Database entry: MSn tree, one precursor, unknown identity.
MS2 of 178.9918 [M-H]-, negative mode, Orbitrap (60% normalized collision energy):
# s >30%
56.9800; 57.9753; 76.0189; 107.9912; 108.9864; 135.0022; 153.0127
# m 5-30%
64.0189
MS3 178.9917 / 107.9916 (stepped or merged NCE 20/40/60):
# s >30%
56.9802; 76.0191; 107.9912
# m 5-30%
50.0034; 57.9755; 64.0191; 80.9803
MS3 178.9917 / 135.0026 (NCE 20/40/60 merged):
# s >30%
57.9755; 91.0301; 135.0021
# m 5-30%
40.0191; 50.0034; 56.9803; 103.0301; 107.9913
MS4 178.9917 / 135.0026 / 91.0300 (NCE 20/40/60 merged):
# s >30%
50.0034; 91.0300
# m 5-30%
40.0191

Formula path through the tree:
C7H3N2O2S-, minus CO2 gives C6H3N2S-, minus CS gives C5H3N2-
Formula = C7H4N2O2S
Smiles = O=C(O)c1ccc2nsnc2c1
Name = 2,1,3-Benzothiadiazole-5-carboxylic acid
